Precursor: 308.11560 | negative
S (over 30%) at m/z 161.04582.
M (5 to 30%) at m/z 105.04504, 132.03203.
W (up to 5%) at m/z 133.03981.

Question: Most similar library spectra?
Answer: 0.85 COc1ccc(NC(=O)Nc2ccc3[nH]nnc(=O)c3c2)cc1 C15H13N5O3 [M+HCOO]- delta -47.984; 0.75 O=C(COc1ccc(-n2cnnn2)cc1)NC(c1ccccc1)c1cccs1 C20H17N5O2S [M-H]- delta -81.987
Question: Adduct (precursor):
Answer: [M-H]-
Question: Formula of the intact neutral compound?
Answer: C16H15N5O2
Question: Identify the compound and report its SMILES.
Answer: O=C(NCCc1ccccc1)Nc1ccc2[nH]nnc(=O)c2c1
Question: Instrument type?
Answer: Orbitrap ID-X
Question: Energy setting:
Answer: 30% (normalized)
